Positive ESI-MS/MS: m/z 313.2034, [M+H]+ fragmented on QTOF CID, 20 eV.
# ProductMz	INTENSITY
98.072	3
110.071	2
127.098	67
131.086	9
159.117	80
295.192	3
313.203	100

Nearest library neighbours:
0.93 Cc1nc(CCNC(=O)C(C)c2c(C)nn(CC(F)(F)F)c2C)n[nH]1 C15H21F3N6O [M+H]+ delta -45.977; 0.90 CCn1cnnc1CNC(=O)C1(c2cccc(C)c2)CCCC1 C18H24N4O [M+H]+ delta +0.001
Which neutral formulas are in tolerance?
C15H25FN4O2 (-0.1 ppm), C18H24N4O (+3.6 ppm), C12H26F2N4O3 (-3.8 ppm); 18 CHNOPSFCl formulas within 10 ppm
From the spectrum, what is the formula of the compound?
C18H24N4O
State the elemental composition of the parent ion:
C18H25N4O+
Assigned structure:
CCn1cnnc1CNC(=O)C1(c2cc(C)cc(C)c2)CCC1
